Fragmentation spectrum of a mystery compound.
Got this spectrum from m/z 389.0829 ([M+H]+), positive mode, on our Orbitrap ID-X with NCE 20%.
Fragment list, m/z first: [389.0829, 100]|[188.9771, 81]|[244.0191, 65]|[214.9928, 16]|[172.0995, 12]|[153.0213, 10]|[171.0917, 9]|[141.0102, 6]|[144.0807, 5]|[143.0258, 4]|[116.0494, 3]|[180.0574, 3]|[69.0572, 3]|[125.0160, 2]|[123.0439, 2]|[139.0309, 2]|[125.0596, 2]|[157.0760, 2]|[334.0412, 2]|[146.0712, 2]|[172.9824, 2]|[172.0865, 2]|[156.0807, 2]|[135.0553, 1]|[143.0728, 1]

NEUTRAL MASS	388.0761
PRECURSOR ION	C18H18ClN4O2S+
FRAGMENTS	244.0191 C10H11ClNO2S+; 214.9928 C9H8ClO2S+; 188.9771 C7H6ClO2S+; 171.0917 C11H11N2+
FORMULA	C18H17ClN4O2S
RDBE	12
GROUPS	sulfonamide; benzene ring; aryl chloride
SMILES	Cc1ccc(Cl)cc1S(=O)(=O)N1CC(n2cc(-c3ccccc3)nn2)C1
